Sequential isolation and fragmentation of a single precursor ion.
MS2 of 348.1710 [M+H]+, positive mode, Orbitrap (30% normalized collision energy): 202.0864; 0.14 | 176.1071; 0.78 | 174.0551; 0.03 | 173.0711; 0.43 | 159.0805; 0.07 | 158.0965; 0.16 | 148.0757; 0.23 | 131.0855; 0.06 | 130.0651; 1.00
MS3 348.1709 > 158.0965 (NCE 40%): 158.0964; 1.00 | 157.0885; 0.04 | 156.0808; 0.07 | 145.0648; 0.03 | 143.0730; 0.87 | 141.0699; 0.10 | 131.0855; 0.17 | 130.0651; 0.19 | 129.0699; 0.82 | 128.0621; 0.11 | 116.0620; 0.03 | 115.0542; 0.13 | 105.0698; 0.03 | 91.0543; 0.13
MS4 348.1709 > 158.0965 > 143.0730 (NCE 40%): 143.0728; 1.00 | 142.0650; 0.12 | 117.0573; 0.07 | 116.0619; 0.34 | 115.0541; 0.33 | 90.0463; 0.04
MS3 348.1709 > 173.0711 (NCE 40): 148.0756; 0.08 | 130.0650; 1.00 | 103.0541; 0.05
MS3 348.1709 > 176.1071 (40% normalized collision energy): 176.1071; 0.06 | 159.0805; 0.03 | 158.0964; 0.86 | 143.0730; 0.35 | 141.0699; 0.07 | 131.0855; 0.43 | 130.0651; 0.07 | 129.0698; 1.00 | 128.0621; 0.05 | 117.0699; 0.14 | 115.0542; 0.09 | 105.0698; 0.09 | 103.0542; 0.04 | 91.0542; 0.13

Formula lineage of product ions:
C21H22N3O2+ -(C10H10N2O2)-> C11H12N+ -(CH3)-> C10H9N+
C21H22N3O2+ -(C11H13NO)-> C10H9N2O+
C21H22N3O2+ -(C10H8N2O)-> C11H14NO+
Q: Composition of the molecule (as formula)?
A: C21H21N3O2
Q: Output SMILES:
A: c12ccccc1C1(CCN(C(=O)NCc3cccc4cc[nH]c34)C1)OC2
